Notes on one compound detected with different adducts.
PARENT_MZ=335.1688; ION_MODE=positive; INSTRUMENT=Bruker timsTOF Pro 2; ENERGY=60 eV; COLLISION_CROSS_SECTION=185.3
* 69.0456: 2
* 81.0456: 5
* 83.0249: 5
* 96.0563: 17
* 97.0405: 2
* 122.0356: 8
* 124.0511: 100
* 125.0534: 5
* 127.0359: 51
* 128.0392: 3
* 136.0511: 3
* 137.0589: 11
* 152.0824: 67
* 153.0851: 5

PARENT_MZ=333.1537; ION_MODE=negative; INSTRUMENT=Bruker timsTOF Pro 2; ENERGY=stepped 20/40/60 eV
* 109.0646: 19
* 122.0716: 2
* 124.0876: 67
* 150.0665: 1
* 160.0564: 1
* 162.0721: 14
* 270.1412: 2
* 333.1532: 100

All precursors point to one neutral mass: 334.1615 from 335.1688 as [M+H]+; 334.1610 from 333.1537 as [M-H]-.
{"formula": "C17H20F2N4O", "fragments": "from the [M+H]+ precursor, 152.0824 C7H10N3O+, 137.0589 C6H7N3O+, 127.0359 C7H5F2+, 124.0511 C5H6N3O+, 122.0356 C5H4N3O+", "smiles": "CCc1cc(NC(=O)N2CCC(c3c(F)cccc3F)C2)n(C)n1"}
